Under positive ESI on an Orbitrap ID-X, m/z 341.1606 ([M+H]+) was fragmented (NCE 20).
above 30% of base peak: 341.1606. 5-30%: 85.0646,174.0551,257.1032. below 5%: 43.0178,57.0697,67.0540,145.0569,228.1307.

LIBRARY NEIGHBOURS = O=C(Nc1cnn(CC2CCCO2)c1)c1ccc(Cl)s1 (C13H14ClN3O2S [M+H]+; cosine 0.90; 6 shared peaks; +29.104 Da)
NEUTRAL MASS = 340.1535
FORMULA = C18H20N4O3
FRAGMENTS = 257.1032 C13H13N4O2+; 174.0551 C10H8NO2+; 85.0646 C5H9O+
SMILES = C1Cc2cc(C(=O)Nc3cnn(CC4CCCO4)c3)ccc2NC1=O
